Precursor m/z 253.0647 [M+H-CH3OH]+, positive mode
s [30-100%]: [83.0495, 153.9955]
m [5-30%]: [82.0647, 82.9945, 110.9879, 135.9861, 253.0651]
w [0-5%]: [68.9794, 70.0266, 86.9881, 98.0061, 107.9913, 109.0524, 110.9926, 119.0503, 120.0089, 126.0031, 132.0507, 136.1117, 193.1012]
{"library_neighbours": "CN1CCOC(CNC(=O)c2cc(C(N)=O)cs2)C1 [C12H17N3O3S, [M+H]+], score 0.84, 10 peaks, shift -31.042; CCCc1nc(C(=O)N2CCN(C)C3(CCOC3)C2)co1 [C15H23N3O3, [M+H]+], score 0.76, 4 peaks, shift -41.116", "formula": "C12H16N2O4S", "fragments": "153.9955 C6H4NO2S+, 135.9861 C6H2NOS+, 83.0495 C5H7O+, 82.9945 C4H3S+, 82.0647 C5H8N+", "smiles": "COC1(CNC(=O)c2cc(C(N)=O)cs2)CCOC1", "name": "N2-[(3-methoxyoxolan-3-yl)methyl]thiophene-2,4-dicarboxamide", "instrument": "Bruker timsTOF Pro 2", "collision_energy": "20/40/60 eV combined", "ccs": "158.7"}
